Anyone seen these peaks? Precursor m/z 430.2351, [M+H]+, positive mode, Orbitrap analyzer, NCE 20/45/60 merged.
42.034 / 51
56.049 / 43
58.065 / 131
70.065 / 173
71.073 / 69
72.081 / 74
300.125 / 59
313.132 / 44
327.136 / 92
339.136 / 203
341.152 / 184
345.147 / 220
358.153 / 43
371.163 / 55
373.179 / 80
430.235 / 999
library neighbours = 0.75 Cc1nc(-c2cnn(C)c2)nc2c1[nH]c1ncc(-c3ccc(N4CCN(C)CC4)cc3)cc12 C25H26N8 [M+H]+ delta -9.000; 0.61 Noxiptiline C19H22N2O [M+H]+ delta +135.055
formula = C24H27N7O
class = Diazinanes / Piperazines
smiles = COc1cc(N2CCN(C)CC2)ccc1Nc1nccc(-c2cn(C)c3cnccc23)n1
